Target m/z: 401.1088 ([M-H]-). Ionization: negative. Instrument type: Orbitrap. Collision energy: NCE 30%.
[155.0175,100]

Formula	C19H19FN4O3S
Groups	amide, sulfone, benzene ring, aryl fluoride
Smiles	Cc1ccc(S(=O)(=O)CCC(=O)Nc2ncn(Cc3cccc(F)c3)n2)cc1
